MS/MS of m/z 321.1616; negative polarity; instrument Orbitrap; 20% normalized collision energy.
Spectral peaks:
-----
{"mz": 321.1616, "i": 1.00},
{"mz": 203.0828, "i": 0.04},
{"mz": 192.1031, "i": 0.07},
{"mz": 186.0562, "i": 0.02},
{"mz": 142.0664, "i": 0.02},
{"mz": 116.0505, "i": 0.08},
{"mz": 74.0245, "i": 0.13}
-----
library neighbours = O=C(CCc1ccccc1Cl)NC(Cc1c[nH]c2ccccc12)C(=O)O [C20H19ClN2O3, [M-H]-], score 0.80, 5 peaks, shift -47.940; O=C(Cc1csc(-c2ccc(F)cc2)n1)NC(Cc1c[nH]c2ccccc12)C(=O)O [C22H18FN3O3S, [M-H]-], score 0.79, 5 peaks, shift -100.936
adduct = [M-H]-
neutral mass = 322.1681
formula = C20H22N2O2
precursor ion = C20H21N2O2-
fragments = 203.0828 C11H11N2O2-, 192.1031 C11H14NO2-, 116.0505 C8H6N-, 74.0245 C2H4NO2-
groups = carboxylic acid; secondary amine; benzene ring; indole
smiles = CC(CNC(Cc1c[nH]c2ccccc12)C(=O)O)c1ccccc1
name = N-(2-phenylpropyl)tryptophan
